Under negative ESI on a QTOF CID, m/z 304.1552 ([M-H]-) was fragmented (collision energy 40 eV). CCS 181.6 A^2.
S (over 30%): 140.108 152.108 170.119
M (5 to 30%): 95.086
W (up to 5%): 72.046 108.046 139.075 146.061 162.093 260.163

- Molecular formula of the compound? C17H23NO4
- Structure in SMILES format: CN(Cc1ccc(C(=O)O)cc1)C(=O)CCC1CCCCO1
- Identity: 4-{[N-methyl-3-(oxan-2-yl)propanamido]methyl}benzoic acid
